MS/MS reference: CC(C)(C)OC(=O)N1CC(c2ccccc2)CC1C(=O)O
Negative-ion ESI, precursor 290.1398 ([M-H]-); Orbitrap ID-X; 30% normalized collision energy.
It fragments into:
No.  mz  rel. int.  Ion
1  190.0863  100  C11H12NO2-
2  112.0033  50  C4H2NO3-
3  142.0865  45  C7H12NO2-
4  290.1390  36  C16H20NO4-
5  216.0656  30  C12H10NO3-
6  73.0652  24  C4H9O-
7  172.0759  16  C11H10NO-
8  173.0600  15  C11H9O2-
9  86.0241  8  C3H4NO2-
10  144.0809  8  C10H10N-
11  41.9981  6  CNO-
